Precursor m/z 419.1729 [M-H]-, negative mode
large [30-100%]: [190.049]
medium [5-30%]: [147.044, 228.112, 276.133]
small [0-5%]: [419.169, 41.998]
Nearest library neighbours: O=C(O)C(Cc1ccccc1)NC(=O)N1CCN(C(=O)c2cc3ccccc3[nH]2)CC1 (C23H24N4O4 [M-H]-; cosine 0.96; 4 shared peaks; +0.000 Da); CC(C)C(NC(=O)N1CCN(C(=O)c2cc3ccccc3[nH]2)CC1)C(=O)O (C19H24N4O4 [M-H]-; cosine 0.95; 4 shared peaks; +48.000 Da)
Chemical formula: C23H24N4O4
Can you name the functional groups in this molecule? carboxylic acid, amide, urea, benzene ring, indole, piperazine
Which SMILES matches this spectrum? O=C(O)C(Cc1ccccc1)NC(=O)N1CCN(C(=O)c2c[nH]c3ccccc23)CC1
Instrument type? Orbitrap ID-X
CE: NCE 20%
